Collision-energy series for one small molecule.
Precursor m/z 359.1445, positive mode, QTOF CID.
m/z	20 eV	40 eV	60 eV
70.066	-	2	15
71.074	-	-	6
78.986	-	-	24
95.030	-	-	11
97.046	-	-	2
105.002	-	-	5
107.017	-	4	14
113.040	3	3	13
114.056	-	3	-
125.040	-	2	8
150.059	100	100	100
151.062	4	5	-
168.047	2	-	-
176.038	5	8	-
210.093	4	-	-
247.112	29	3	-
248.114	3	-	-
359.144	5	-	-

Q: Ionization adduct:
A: [M+H]+
Q: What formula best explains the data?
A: C16H23FN2O4S
Q: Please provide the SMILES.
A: CCC(CNC(=O)N1CCS(=O)(=O)CC1C)Oc1cccc(F)c1
